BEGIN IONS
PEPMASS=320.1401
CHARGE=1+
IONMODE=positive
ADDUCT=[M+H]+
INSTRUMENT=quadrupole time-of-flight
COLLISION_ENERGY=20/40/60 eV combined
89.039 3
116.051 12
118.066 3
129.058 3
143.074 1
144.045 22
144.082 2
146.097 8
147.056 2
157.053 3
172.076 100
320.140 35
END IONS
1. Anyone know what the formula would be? C19H17N3O2
2. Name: 1-ethyl-N-(2-methyl-1,3-benzoxazol-5-yl)-1H-indole-3-carboxamide
3. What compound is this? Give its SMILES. CCn1cc(C(=O)Nc2ccc3oc(C)nc3c2)c2ccccc21
